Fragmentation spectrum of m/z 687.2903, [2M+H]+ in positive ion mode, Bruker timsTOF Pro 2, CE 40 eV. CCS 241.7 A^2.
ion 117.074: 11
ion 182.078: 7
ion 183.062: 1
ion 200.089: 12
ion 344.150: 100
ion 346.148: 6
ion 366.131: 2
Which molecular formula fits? C17H23F2NO2S. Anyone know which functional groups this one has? amide, thioether, benzene ring, aryl fluoride. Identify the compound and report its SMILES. CCSC(C(=O)NC1CCOC1c1ccc(F)c(F)c1)C(C)C.
